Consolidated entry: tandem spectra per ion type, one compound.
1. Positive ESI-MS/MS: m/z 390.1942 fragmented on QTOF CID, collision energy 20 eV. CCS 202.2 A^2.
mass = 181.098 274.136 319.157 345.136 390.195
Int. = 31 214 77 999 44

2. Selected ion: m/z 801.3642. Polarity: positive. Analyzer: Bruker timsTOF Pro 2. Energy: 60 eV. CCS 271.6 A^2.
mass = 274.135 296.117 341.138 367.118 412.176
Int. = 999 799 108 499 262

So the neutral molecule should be 389.1869 from 390.1942 as [M+H]+, 389.1875 from 801.3642 as [2M+Na]+.
Composition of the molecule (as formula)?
C19H24FN5O3
Top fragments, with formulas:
from the [2M+Na]+ precursor, 367.118 C17H17FN4NaO3+, 296.117 C15H16FN3NaO+, 274.135 C15H17FN3O+
Please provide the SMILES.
CCNC(=O)NC(=O)C(C)N1CCCC(c2nc(-c3ccc(F)cc3)no2)C1
